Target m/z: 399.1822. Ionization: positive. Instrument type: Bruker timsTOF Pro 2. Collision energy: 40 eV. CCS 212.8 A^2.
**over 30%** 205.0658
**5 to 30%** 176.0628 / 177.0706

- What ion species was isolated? [M+H]+
- Provide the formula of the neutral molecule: C24H22N4O2
- Top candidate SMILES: C(#Cc1ccc(C(=O)N2CCCC(c3cc(C(N)=O)[nH]n3)C2)cc1)c1ccccc1
- Annotated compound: 3-{1-[4-(2-phenylethynyl)benzoyl]piperidin-3-yl}-1H-pyrazole-5-carboxamide
